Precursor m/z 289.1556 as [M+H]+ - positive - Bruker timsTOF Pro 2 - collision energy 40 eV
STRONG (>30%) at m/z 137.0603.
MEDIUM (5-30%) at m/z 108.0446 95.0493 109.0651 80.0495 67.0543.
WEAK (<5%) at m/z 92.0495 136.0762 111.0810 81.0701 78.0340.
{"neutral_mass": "288.1474", "formula": "C16H20N2O3", "groups": "amide, pyridine, furan", "smiles": "c1(C)c(C)oc(C)c1C(=O)NCc1cccnc1OCC"}
